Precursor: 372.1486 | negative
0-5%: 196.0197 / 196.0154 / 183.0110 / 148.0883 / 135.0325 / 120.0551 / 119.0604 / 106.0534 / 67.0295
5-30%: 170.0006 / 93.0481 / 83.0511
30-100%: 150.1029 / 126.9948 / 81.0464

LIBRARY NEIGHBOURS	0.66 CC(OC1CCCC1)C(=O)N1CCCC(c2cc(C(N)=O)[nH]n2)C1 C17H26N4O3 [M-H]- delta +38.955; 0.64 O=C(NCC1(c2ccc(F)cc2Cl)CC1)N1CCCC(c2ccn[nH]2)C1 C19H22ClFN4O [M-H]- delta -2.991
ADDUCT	[M-H]-
FORMULA	C20H24ClN3O2
FRAGMENTS	150.1029 C8H12N3-; 126.9948 C6H4ClO-; 81.0464 C4H5N2-
GROUPS	amide; benzene ring; piperidine; pyrazole; aryl chloride
SMILES	c1(OC2CCCC2)ccc(Cl)cc1C(=O)N1CCCC(c2ccn[nH]2)C1
INSTRUMENT	Bruker timsTOF Pro 2
COLLISION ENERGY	60 eV
CCS	189.8
